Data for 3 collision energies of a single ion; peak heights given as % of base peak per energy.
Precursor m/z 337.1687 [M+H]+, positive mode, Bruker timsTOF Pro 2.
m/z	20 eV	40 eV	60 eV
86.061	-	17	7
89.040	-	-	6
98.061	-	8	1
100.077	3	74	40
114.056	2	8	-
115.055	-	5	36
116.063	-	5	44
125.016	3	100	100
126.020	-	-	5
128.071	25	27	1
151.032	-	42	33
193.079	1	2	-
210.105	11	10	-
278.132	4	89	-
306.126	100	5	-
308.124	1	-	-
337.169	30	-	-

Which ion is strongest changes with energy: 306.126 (C17H21ClNO2+) at the low end, 125.016 (C7H6Cl+) at the high end.
1. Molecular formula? C18H25ClN2O2
2. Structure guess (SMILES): C(CCC(=O)NC)C(=O)N1CCCCCC1c1ccc(Cl)cc1
